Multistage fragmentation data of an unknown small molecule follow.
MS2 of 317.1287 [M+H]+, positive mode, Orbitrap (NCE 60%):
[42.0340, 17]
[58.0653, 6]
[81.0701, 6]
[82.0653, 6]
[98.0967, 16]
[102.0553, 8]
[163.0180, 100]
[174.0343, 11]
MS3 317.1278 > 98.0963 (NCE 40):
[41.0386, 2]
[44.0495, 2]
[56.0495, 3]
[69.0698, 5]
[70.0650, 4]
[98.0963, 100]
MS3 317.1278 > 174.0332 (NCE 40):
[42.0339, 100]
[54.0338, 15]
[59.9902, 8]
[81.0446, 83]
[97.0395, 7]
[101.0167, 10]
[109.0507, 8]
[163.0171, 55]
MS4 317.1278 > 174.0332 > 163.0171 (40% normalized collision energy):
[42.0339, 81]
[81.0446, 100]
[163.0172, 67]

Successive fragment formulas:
C12H21N4O4S+ -(C6H9N3O4S)-> C6H12N+
C12H21N4O4S+ -(C7H13NO2)-> C5H8N3O2S+
Question: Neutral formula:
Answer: C12H20N4O4S
Question: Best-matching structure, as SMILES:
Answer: COC(=O)N1CCC(CNS(=O)(=O)c2cn(C)cn2)CC1
